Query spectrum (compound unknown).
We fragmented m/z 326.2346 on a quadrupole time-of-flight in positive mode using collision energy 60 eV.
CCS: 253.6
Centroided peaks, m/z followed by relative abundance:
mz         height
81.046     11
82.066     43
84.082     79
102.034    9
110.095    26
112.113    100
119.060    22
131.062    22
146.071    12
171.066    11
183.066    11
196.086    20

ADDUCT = [M+H]+
FORMULA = C19H27N5
SMILES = CCN1CCC(Nc2nc3ccccc3nc2N2CCCC2)CC1
NAME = N-(1-ethylpiperidin-4-yl)-3-(pyrrolidin-1-yl)quinoxalin-2-amine
